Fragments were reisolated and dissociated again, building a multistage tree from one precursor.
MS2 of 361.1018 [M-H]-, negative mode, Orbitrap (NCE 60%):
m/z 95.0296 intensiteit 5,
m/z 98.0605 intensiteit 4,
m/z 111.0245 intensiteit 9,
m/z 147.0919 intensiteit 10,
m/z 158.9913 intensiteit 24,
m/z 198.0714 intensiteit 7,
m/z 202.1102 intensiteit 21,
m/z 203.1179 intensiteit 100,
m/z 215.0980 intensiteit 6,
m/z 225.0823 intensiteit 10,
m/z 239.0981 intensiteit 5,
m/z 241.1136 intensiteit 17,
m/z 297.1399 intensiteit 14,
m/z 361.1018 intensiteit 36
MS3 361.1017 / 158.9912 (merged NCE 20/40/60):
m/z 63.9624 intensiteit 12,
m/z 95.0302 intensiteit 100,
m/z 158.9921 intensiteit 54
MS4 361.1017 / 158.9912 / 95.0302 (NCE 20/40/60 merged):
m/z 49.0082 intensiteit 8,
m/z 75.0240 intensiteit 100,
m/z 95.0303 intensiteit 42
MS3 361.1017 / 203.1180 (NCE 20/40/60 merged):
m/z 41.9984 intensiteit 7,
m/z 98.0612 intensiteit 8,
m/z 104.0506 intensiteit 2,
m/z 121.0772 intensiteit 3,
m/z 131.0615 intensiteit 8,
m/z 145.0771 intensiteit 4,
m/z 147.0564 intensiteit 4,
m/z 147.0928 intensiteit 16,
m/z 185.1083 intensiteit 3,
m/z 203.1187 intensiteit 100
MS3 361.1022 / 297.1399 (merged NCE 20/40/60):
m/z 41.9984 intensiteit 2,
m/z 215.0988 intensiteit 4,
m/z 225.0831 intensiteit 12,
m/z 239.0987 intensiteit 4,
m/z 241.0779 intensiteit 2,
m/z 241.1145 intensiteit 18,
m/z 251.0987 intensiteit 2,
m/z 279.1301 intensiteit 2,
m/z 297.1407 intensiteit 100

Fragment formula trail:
C18H18FN2O3S-, minus C6H3FO2S gives C12H15N2O-
1. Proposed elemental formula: C18H19FN2O3S
2. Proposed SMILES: Cc1ccc(NS(=O)(=O)c2ccc(F)cc2)cc1N1CCCCC1=O
